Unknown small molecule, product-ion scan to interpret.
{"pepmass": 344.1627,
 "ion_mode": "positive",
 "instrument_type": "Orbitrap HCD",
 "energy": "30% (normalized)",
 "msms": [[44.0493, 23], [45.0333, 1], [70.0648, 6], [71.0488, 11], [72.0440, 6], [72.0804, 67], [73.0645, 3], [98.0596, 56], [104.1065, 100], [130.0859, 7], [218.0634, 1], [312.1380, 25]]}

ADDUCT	[M+H]+
FORMULA	C15H25N3O4S
RDBE	5
SMILES	COCCCN(C)C(=O)Nc1ccc(S(=O)(=O)N(C)C)c(C)c1
